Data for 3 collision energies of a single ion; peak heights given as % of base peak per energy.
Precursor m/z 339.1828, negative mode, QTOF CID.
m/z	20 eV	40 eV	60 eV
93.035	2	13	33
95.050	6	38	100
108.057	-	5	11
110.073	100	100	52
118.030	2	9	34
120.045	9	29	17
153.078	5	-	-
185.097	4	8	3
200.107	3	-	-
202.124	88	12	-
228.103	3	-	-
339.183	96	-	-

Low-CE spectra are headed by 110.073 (C5H8N3-); high-CE spectra are headed by 95.050 (C6H7O-).
Which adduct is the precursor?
[M-H]-
What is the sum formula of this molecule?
C19H24N4O2
Molecular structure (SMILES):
Cc1cc(NC(=O)NC2CC3(CCCC3)Oc3ccccc32)n(C)n1
